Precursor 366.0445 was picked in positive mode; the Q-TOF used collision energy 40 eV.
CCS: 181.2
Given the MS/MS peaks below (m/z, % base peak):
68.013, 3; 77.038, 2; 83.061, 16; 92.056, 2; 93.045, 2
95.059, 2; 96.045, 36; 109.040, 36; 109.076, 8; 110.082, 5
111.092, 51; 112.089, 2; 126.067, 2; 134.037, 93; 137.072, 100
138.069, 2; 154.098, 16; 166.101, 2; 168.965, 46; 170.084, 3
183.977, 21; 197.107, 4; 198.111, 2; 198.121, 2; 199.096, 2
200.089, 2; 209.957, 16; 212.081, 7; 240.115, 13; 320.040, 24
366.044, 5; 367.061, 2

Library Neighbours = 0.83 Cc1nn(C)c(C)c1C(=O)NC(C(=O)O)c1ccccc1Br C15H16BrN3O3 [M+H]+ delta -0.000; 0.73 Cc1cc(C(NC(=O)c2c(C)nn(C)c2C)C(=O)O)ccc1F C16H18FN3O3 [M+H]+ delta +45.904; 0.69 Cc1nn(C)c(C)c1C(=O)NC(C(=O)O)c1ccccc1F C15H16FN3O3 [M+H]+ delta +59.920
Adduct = [M+H]+
Formula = C15H16BrN3O3
Smiles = CCn1cc(C(=O)NC(C(=O)O)c2ccccc2Br)c(C)n1
Name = 2-(2-bromophenyl)-2-[(1-ethyl-3-methyl-1H-pyrazol-4-yl)formamido]acetic acid
